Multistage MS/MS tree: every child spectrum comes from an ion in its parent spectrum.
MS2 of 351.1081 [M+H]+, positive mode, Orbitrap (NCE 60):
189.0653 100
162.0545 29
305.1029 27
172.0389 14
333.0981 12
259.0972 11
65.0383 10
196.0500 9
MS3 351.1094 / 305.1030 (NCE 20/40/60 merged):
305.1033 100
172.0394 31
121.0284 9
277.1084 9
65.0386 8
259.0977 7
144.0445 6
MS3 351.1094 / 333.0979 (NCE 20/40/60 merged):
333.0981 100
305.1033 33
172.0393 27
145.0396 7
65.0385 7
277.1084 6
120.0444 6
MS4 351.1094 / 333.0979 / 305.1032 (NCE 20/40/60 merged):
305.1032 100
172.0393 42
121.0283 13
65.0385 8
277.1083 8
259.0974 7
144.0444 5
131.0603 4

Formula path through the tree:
C18H15N4O4+, minus CH2O2 gives C17H13N4O2+
C18H15N4O4+, minus H2O gives C18H13N4O3+, minus CO gives C17H13N4O2+
formula: C18H14N4O4
smiles: O=C(O)c1ccc(Nc2nccc(Nc3cccc(C(=O)O)c3)n2)cc1
